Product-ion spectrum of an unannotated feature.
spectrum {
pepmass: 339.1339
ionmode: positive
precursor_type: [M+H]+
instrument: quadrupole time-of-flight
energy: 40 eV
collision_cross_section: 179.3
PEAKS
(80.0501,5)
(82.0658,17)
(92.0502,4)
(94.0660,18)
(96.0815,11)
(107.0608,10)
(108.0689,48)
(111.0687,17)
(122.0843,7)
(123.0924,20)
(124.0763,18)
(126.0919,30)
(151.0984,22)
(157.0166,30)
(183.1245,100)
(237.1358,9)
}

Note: [M+H]+ assumed; M = 339.1339 - 1.0073 = 338.1266 Da.
72 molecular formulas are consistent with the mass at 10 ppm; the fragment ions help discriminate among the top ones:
C9H16F2N8O4 +1.1 ppm, 100%
C12H18N8O2S -2.1 ppm, 100%
C14H19ClN6O2 +2.4 ppm, 100%
C13H19N6O3P +3.0 ppm, 100%
On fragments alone C14H19ClN6O2 and C9H16F2N8O4 are a draw. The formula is C14H19ClN6O2 (+2.4 ppm, RDBE 8).
MS2 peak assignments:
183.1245 C8H15N4O+, loss of C6H5ClN2O
157.0166 C6H6ClN2O+, loss of C8H14N4O
151.0984 C7H11N4+, loss of C7H9ClN2O2
126.0919 C7H12NO+, loss of C7H8ClN5O
124.0763 C7H10NO+, loss of C7H10ClN5O
108.0689 C6H8N2+, loss of C8H12ClN4O2
96.0815 C6H10N+, loss of C8H10ClN5O2
94.0660 C6H8N+, loss of C8H12ClN5O2
82.0658 C5H8N+, loss of C9H12ClN5O2
Which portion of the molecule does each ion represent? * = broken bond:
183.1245 *N1CC(OC)C(c2cn(C)nn2)C1
157.0166 *C(=O)CCn1cc(Cl)cn1
151.0984 *C1CN(*)CC1c1cn(C)nn1
Assigned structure O=C(CCn1cc(Cl)cn1)N1CC(OC)C(c2cn(C)nn2)C1; molecular formula C14H19ClN6O2.
